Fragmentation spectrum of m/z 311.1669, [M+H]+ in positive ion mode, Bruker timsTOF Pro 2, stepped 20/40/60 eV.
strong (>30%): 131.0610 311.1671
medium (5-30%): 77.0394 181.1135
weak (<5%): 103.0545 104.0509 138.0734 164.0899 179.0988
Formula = C18H19FN4
Smiles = Fc1cccc(C2CNCCN2Cc2ccc3cn[nH]c3c2)c1
